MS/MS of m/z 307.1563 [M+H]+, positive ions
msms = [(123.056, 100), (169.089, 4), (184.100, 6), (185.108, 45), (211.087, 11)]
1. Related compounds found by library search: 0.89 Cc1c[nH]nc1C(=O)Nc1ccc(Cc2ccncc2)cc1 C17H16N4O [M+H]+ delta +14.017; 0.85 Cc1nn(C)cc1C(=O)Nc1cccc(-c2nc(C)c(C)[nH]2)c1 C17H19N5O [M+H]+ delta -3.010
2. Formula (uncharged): C18H18N4O
3. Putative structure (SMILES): Cc1[nH]nc(C(=O)Nc2ccc(Cc3ccncc3)cc2)c1C
4. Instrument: Bruker timsTOF Pro 2
5. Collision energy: 40 eV
6. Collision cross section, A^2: 189.4
